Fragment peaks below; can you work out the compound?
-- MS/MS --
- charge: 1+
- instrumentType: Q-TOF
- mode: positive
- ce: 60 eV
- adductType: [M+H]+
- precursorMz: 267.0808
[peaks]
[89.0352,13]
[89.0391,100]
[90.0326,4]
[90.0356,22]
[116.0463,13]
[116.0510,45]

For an [M+H]+ ion, the uncharged species has mass 267.0808 - 1.0073 = 266.0735 Da.
32 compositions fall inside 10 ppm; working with C12H14N2O3S (+3.8 ppm; RDBE 7).
Fragment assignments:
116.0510 C8H6N+, loss of C4H9NO3S
90.0356 C3H8NS+, loss of C9H7NO3
89.0391 C7H5+, loss of C5H10N2O3S
Fragment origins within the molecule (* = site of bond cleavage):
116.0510 *Cc1ccccc1C#N
89.0391 *Cc1ccccc1*
Hence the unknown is N#Cc1ccccc1CS(=O)(=O)N1CCOCC1, corresponding to C12H14N2O3S.
